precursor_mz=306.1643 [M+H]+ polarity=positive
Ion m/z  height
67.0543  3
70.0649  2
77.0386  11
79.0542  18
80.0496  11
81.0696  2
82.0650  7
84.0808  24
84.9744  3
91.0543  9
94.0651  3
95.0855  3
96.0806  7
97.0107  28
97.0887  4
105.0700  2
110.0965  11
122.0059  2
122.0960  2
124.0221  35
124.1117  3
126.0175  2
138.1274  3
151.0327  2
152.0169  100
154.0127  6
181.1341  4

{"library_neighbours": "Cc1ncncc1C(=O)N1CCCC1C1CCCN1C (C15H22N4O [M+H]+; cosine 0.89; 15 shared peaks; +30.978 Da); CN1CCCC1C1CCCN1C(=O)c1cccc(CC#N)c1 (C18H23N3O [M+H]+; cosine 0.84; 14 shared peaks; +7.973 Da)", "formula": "C16H23N3OS", "fragments": "152.0169 C7H6NOS+, 124.0221 C6H6NS+, 84.0808 C5H10N+, 80.0496 C5H6N+, 79.0542 C6H7+", "smiles": "CN1CCCC1C1CCCN1C(=O)c1csc(C2CC2)n1", "instrument": "Bruker timsTOF Pro 2", "collision_energy": "60 eV", "ccs": "173.2"}
